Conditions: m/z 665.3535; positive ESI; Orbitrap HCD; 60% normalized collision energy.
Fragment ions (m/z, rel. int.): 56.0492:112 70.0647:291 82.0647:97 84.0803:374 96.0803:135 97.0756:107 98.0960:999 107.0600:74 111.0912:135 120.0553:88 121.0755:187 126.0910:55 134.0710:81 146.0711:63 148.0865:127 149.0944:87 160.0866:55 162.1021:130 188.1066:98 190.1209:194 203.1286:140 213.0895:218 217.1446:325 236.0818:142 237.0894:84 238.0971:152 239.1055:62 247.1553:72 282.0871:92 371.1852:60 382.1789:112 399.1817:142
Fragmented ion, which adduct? [M+H]+
So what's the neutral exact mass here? 664.3486
Top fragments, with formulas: 217.1446 C12H17N4+, 190.1209 C10H14N4+, 98.0960 C6H12N+, 84.0803 C5H10N+, 70.0647 C4H8N+
Q: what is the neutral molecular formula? C37H44N8O4
In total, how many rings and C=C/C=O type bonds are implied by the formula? 20
Class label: Piperazines
What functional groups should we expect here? lactam, alcohol, tertiary amine, aniline nitrogen, pyridine, piperazine
Give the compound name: Fenebrutinib
Propose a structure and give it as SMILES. CC1CN(C2COC2)CCN1c1ccc(Nc2cc(-c3ccnc(N4CCn5c(cc6c5CC(C)(C)C6)C4=O)c3CO)cn(C)c2=O)nc1
